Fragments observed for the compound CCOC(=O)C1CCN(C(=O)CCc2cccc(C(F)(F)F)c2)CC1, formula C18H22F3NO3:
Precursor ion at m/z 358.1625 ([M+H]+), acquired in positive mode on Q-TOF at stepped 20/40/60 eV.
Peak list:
**above 30% of base peak** 112.077 [C6H10NO+] 158.118 [C8H16NO2+] 358.163 [C18H23F3NO3+]
**5-30%** 84.082 [C5H10N+] 133.046 153.052 159.043 [C8H6F3+] 173.058 [C9H8F3+]
**below 5%** 94.066 130.087 [C6H12NO2+] 156.103 [C8H14NO2+] 338.157 [C18H22F2NO3+]
